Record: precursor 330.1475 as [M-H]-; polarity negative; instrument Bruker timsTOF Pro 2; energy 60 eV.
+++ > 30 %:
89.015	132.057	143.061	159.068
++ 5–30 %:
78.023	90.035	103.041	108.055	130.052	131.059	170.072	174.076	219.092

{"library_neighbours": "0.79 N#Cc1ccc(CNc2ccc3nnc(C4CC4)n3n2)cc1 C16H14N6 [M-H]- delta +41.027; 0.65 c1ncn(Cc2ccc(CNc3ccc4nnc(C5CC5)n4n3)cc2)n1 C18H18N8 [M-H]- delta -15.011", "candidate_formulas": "C18H17N7 (+0.7 ppm), C10H21N9O2S (+2.7 ppm), C12H22ClN7O2 (+7.3 ppm); 42 CHNOPSFCl formulas within 10 ppm", "formula": "C18H17N7", "smiles": "c1cc(-c2ccc(CNc3ccc4nnc(C5CC5)n4n3)cc2)[nH]n1"}
